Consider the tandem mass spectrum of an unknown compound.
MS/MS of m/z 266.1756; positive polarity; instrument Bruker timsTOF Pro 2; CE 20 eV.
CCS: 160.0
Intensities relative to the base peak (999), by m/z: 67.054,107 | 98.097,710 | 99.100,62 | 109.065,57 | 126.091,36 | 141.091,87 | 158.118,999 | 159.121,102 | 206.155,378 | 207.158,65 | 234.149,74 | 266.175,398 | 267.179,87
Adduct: [M+H]+
Precursor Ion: C15H24NO3+
Formula: C15H23NO3
Rdbe: 5
Smiles: COC(=O)C1(NC(=O)CC2C=CCC2)CCCCC1
